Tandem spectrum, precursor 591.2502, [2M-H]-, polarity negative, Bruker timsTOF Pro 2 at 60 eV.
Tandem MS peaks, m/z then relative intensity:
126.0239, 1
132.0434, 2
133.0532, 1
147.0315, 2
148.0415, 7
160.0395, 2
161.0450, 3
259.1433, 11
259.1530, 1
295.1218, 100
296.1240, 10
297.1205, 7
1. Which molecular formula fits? C15H21ClN2O2
2. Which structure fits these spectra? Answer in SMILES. O=C(NCCN1CCCCCC1)c1cc(O)ccc1Cl
3. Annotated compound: N-[2-(azepan-1-yl)ethyl]-2-chloro-5-hydroxybenzamide
